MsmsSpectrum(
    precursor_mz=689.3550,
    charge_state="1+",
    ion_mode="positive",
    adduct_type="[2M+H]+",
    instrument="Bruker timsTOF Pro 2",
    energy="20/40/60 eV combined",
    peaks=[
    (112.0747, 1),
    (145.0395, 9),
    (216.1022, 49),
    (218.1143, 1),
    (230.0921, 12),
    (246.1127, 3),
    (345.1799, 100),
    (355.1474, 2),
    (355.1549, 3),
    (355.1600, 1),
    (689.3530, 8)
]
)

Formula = C19H24N2O4
Fragments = 345.1799 C19H25N2O4+, 216.1022 C13H14NO2+, 145.0395 C8H5N2O+
Groups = carboxylic acid, amide, lactam, benzene ring, piperidine
Smiles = O=C(O)C1CCN(C(=O)c2ccc(CN3CCCCC3=O)cc2)CC1
Name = 1-{4-[(2-oxopiperidin-1-yl)methyl]benzoyl}piperidine-4-carboxylic acid
